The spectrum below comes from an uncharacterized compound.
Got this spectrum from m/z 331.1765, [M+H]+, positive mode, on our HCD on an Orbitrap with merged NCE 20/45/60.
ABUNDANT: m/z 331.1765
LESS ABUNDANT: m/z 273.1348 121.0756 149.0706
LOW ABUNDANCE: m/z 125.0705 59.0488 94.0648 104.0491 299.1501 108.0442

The [M+H]+ assignment implies a neutral mass of 331.1765 - 1.0073 = 330.1692 Da.
Mass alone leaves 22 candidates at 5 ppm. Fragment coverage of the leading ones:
C17H22N4O3 +0.1 ppm, 100%
C10H22N10OS -2.0 ppm, 100%
C12H23ClN8O +2.7 ppm, 100%
Coverage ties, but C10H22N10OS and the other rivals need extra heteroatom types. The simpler C17H22N4O3 is right (+0.1 ppm; RDBE 9).
Subformula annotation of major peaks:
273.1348 C14H17N4O2+, loss of C3H6O
149.0706 C8H9N2O+, loss of C9H14N2O2
121.0756 C7H9N2+, loss of C10H14N2O3
Formula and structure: C17H22N4O3; COCCOc1cc(CNC(=O)C2CCc3nc[nH]c3C2)ccn1
Heads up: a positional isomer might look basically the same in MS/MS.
